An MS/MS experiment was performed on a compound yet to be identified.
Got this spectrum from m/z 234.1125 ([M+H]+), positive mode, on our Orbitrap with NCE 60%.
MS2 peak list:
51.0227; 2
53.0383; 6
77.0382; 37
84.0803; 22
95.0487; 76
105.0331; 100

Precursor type [M+H]+; M(neutral) = 234.1125 - 1.0073 = 233.1052 Da.
Even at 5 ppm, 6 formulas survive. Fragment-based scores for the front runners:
C13H15NO3 +0.1 ppm, 100%
C6H15N7OS -2.8 ppm, 59%
C8H16ClN5O +3.8 ppm, 44%
C7H16N5O2P +4.6 ppm, 59%
C10H16FNO4 -4.8 ppm, 44%
m/z 105.0331 unexplained by C6H15N7OS; explained by C13H15NO3 as C7H5O+.
With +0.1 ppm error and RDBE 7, C13H15NO3 fits the fragments better than the alternatives.
Identify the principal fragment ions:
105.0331 C7H5O+, loss of C6H11NO2; benzoyl
95.0487 C6H7O+, loss of C7H9NO2
84.0803 C5H10N+, loss of C8H6O3
77.0382 C6H5+, loss of C7H11NO3; phenyl
53.0383 C4H5+, loss of C9H11NO3
Give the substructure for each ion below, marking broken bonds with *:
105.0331 *C(=O)c1ccccc1
84.0803 *N1CCCC1(*)C
77.0382 *c1ccccc1
Our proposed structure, CC1(C(=O)O)CCCN1C(=O)c1ccccc1, matches the formula C13H15NO3.
